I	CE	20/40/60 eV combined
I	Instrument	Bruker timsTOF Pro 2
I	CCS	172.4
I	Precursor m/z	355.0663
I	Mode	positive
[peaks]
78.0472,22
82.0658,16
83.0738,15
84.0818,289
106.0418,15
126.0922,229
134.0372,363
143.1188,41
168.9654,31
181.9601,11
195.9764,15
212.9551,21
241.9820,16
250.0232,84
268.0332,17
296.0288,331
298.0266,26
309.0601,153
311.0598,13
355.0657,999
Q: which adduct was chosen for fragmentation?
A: [M+H]+
Q: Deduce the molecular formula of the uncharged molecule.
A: C15H19BrN2O3
Q: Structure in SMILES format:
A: CC(=O)NC1CCCN(C(C(=O)O)c2cccc(Br)c2)C1
